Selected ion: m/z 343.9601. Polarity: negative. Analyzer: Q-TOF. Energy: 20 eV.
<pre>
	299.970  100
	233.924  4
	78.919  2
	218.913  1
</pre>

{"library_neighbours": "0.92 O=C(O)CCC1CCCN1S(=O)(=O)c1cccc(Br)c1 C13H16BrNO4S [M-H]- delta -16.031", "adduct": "[M-H]-", "formula": "C12H12BrNO4S", "fragments": "299.970 C11H11BrNO2S-, 233.924 C6H5BrNO2S-", "smiles": "O=C(O)c1ccc(Br)cc1S(=O)(=O)NC1C=CCC1"}
